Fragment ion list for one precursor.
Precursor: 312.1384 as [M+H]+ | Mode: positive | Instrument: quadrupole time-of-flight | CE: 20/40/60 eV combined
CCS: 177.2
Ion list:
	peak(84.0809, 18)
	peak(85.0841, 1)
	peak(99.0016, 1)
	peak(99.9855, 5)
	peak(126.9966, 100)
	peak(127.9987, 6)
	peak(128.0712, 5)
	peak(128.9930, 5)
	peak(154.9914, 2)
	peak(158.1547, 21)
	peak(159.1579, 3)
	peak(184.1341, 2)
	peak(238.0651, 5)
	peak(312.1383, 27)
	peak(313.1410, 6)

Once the [M+H]+ adduct is accounted for, M = 312.1384 - 1.0073 = 311.1311 Da.
Candidate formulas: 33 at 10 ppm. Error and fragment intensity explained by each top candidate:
C14H21N3O3S +2.4 ppm, 88%
C12H26NO4PS -2.9 ppm, 31%
C13H23ClFNO4 +3.7 ppm, 86%
C8H22N7O2PS +5.8 ppm, 78%
C9H19F2N7OS -9.2 ppm, 81%
Of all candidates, C14H21N3O3S explains the product ions best (+2.4 ppm, RDBE 6).
Going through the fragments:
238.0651 C10H12N3O2S+, loss of C4H10O
158.1547 C9H20NO+, loss of C5H2N2O2S
128.0712 C6H10NO2+, loss of C8H12N2OS
126.9966 C4H3N2OS+, loss of C10H19NO2
84.0809 C5H10N+, loss of C9H12N2O3S; tetrahydropyridinium (piperidine type)
The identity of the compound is CC(C)COC1CCN(C(=O)C(=O)Nc2nccs2)CC1, formula C14H21N3O3S.
